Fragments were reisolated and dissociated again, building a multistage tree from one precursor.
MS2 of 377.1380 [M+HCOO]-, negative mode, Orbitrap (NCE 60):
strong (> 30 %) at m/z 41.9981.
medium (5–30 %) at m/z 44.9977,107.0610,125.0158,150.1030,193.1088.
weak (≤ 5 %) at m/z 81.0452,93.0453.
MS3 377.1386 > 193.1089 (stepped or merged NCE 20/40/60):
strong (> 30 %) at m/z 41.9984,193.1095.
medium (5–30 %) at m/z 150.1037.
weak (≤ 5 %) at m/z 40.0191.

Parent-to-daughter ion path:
C18H22ClN4O3- -(C9H9ClO2)-> C9H13N4O-
Formula: C17H21ClN4O
Smiles: CN1CCCC1c1cc(C(=O)NCCc2ccc(Cl)cc2)n[nH]1
